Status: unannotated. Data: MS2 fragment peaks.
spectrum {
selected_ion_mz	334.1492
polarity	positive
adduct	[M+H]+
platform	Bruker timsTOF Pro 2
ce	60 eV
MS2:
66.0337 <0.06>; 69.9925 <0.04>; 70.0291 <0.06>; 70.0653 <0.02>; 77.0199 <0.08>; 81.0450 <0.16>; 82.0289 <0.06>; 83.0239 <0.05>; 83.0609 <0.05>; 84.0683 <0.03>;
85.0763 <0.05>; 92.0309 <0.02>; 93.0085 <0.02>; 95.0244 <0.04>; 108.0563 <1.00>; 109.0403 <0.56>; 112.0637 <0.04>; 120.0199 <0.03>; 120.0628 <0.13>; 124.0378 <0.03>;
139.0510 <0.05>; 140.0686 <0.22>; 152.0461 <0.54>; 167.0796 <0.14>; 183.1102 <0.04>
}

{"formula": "C13H18F3N5O2", "smiles": "COc1nccc(NC(=O)N2CCN(C(C)C(F)(F)F)CC2)n1", "name": "N-(2-methoxypyrimidin-4-yl)-4-(1,1,1-trifluoropropan-2-yl)piperazine-1-carboxamide"}
